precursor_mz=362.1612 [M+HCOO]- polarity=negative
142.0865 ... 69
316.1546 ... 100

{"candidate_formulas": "C18H23NO4 (+0.9 ppm), C11H23N7O2S (-1.3 ppm), C15H24FNO5 (-2.7 ppm), C19H19N5 (-3.3 ppm), C12H24N5O3P (+4.2 ppm); 13 CHNOPSFCl formulas within 5 ppm", "formula": "C18H23NO4", "fragments": "316.1546 C18H22NO4-", "neutral_losses": "CH2O2 (formic acid from the adduct) to 316.1546", "groups": "carboxylic acid; amide; benzene ring; piperidine", "smiles": "c1cc(CC(=O)N2CC(C)CC(C(=O)O)C2)cc2c1OCCC2", "instrument": "Orbitrap ID-X", "collision_energy": "NCE 20%"}
